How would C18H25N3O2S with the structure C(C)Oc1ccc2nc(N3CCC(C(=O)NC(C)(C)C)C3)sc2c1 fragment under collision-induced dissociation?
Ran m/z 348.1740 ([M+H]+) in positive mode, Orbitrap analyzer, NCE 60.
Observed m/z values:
[275.0851,1.00] C14H15N2O2S+,
[247.0535,0.90] C12H11N2O2S+,
[229.0431,0.38] C12H9N2OS+,
[247.0896,0.36] C13H15N2OS+,
[57.0697,0.27] C4H9+,
[219.0587,0.26] C11H11N2OS+,
[246.0457,0.23] C12H10N2O2S+,
[257.0743,0.13] C14H13N2OS+
